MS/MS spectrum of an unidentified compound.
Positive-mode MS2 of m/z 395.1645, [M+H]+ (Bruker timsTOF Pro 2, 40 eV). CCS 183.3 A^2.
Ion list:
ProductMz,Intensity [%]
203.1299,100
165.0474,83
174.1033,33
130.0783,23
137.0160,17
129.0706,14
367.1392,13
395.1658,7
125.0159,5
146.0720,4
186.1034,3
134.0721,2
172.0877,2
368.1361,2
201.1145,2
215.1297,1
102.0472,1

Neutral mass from [M+H]+: 395.1645 - 1.0073 = 394.1572 Da.
Searched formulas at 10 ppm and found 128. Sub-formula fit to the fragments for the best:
C19H24ClFN4O2 +0.1 ppm, 95%
C17H20F2N6O3 +1.8 ppm, 95%
C22H23ClN4O +3.0 ppm, 95%
The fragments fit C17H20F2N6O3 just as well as C22H23ClN4O, but the true formula is C22H23ClN4O (+3.0 ppm, RDBE 13).
Working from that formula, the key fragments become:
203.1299 C11H15N4+, loss of C11H9ClO
174.1033 C10H12N3+, loss of C12H12ClNO
165.0474 C10H10Cl+, loss of C12H14N4O
137.0160 C8H6Cl+, loss of C14H18N4O
130.0783 C10H10+, loss of C12H14ClN4O
129.0706 C10H9+, loss of C12H15ClN4O
125.0159 C7H6Cl+, loss of C15H18N4O; chlorobenzyl
Likely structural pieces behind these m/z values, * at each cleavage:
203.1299 *N1CCCC(c2nnc3ccccn23)C1
165.0474 *C1(c2cccc(Cl)c2)CCC1
130.0783 *c1cccc(C2(*)CCC2)c1
129.0706 *c1cccc(C2(*)CCC2)c1
It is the C22H23ClN4O compound drawn as O=C(N1CCCC(c2nnc3ccccn23)C1)C1(c2cccc(Cl)c2)CCC1.
